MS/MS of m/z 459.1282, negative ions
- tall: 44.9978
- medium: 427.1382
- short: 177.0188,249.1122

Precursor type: [M+HCOO]-
What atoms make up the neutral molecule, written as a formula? C22H22O8
What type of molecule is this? Podophyllotoxins
Compound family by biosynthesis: Shikimates and Phenylpropanoids / Lignans / Arylnaphthalene and aryltetralin lignans
Structural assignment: O1COc2cc3c(cc21)C(c1cc(OC)c(OC)c(OC)c1)C1C(=O)OCC1C3O
Instrument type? Orbitrap ID-X
Energy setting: NCE 15%
